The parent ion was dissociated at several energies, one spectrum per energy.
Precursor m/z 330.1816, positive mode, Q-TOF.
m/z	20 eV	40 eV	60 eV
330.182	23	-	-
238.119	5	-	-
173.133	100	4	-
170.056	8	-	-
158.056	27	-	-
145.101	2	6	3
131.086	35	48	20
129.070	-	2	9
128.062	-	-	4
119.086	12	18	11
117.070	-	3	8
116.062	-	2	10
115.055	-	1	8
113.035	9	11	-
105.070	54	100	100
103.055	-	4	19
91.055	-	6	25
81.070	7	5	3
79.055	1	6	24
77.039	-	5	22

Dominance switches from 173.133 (C13H17+) to 105.070 (C8H9+) across the collision energy range.
{"adduct": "[M+H]+", "fragments": "173.133 C13H17+, 158.056 C5H8N3O3+, 131.086 C10H11+, 119.086 C9H11+, 116.062 C9H8+, 113.035 C4H5N2O2+, 105.070 C8H9+, 103.055 C8H7+", "formula": "C18H23N3O3", "smiles": "Cc1ccc(C2C(C)CCCN2C(=O)Cn2nc(C)oc2=O)cc1"}
